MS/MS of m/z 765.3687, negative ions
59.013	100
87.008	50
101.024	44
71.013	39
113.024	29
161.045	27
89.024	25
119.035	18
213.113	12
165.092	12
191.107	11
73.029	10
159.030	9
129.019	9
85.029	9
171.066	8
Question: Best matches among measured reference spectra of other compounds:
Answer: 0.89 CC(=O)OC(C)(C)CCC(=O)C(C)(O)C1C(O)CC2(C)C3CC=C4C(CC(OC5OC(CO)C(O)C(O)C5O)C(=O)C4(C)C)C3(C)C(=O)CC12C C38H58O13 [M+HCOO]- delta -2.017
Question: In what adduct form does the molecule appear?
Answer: [M+HCOO]-
Question: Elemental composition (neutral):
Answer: C38H56O13
Question: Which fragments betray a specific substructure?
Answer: 113.024 = hexuronic-acid or hexose ring fragment, 59.013 = acetate or sugar cross-ring ion
Question: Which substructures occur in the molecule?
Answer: ester, ketone, alcohol, glycoside, steroid-type tetracycle
Question: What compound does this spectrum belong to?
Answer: Arvenin I
Question: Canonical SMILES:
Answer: CC(=O)OC(C)(C)C=CC(=O)C(C)(O)C1C(O)CC2(C)C3CC=C4C(CC(OC5OC(CO)C(O)C(O)C5O)C(=O)C4(C)C)C3(C)C(=O)CC12C
Question: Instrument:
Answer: Orbitrap ID-X
Question: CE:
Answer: 30% (normalized)
